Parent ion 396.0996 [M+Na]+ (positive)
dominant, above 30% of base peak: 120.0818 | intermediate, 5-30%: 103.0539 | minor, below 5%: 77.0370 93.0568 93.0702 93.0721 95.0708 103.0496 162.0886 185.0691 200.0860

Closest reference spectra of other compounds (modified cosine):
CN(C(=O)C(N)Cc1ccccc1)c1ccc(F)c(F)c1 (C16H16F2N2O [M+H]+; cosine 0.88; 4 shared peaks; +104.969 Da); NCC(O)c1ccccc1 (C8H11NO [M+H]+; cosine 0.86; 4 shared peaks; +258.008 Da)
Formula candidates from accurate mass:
C18H19N3O4S (+2.0 ppm), C15H23ClF3NO2S (+3.7 ppm), C14H19N3O9 (-4.7 ppm), C15H17F2N3O6 (+4.9 ppm); 113 CHNOPSFCl formulas within 10 ppm
Empirical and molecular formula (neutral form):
C18H19N3O4S
m/z 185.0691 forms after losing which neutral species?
C9H9NO3S
What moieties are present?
amide; sulfonamide; benzene ring
Structure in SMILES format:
c1ccc(C(C)NS(=O)(=O)Cc2noc3ccccc23)cc1NC(C)=O
Name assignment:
N-(3-{1-[(1,2-benzoxazol-3-yl)methanesulfonamido]ethyl}phenyl)acetamide
Instrument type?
Bruker timsTOF Pro 2
Collision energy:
60 eV
Collision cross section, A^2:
184.7
